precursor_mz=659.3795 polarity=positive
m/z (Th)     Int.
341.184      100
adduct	[2M+Na]+
formula	C18H26N2O3
fragments	341.184 C18H26N2NaO3+
rdbe	7
instrument	Bruker timsTOF Pro 2
collision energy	40 eV
ccs	254.6
